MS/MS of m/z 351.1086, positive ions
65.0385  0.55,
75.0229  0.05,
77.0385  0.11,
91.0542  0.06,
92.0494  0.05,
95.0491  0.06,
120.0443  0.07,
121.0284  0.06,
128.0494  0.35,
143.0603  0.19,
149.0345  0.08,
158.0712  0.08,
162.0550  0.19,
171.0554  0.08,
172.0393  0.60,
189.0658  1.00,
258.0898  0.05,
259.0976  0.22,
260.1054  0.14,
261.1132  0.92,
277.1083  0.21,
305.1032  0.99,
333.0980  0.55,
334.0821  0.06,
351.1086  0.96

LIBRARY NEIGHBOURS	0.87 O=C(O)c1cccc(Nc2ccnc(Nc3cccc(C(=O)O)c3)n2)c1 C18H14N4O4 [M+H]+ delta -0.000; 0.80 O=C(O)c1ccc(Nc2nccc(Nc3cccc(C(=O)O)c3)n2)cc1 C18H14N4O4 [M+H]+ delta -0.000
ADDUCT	[M+H]+
NEUTRAL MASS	350.1015
FORMULA	C18H14N4O4
DIAGNOSTIC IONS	77.0385 = phenyl
SMILES	O=C(O)c1ccc(Nc2ccnc(Nc3cccc(C(=O)O)c3)n2)cc1
INSTRUMENT	Orbitrap ID-X, MSn scans merged into one pseudo-MS2
COLLISION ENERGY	stepped or merged NCE 20/40/45/60
